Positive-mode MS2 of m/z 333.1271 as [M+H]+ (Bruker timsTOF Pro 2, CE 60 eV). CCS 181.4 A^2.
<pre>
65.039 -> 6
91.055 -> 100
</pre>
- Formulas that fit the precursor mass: C10H20N8OS2 (-1.0 ppm), C17H20N2O3S (+1.1 ppm), C16H22ClFO4 (+2.3 ppm), C14H19ClF2N4O (-5.2 ppm), C19H18F2O3 (-7.8 ppm); 72 CHNOPSFCl formulas within 10 ppm
- Which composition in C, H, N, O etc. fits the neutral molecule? C17H20N2O3S
- MS2 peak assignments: 91.055 C7H7+
- Structural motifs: amide; sulfonamide; benzene ring
- Report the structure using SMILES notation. Cc1ccc(NC(=O)CN(C)S(=O)(=O)c2cccc(C)c2)cc1
- Name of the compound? 2-(N-methyl-3-methylbenzenesulfonamido)-N-(4-methylphenyl)acetamide
